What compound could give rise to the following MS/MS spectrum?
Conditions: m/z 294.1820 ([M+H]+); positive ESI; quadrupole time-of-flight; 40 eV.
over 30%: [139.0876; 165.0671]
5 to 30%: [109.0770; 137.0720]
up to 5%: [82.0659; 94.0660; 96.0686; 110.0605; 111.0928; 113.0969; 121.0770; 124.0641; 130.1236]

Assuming [M+H]+, what neutral mass results? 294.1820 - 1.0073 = 293.1747 Da.
My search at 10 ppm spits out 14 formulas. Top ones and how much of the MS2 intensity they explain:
C8H23N9OS +0.3 ppm, 69%
C15H23N3O3 +2.7 ppm, 100%
C9H24N7O2P +6.2 ppm, 69%
Formula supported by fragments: C15H23N3O3, +2.7 ppm, RDBE 6.
So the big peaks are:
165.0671 C8H9N2O2+, loss of C7H15NO
139.0876 C7H11N2O+, loss of C8H13NO2
137.0720 C7H9N2O+, loss of C8H15NO2
124.0641 C6H8N2O+, loss of C9H16NO2
109.0770 C6H9N2+, loss of C9H15NO3
Identified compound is 1-(1,4-dimethyl-2-oxo-1,2-dihydropyridin-3-yl)-3-[1-(oxolan-2-yl)propyl]urea; C15H23N3O3; CCC(NC(=O)Nc1c(C)ccn(C)c1=O)C1CCCO1
